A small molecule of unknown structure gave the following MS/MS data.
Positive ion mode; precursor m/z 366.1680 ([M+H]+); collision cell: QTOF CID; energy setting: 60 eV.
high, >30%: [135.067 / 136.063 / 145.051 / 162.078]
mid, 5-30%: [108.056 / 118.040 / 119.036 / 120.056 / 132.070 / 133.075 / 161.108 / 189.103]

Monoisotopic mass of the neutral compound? 365.1600. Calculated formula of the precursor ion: C18H20N7O2+. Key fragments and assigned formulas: 189.103 C11H13N2O+, 162.078 C7H8N5+, 161.108 C10H13N2+, 145.051 C7H5N4+, 136.063 C5H6N5+, 133.075 C8H9N2+, 132.070 C8H8N2+, 119.036 C5H3N4+. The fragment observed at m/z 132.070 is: C8H8N2+. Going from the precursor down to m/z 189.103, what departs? C7H7N5O. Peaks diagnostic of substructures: 136.063 = protonated adenine. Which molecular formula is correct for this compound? C18H19N7O2. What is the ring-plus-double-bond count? 13. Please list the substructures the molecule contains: amide, aniline nitrogen, benzene ring, imidazole, pyrimidine. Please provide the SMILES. CC(=O)N1CCc2c(NC(=O)C(C)n3cnc4c(N)ncnc43)cccc21.
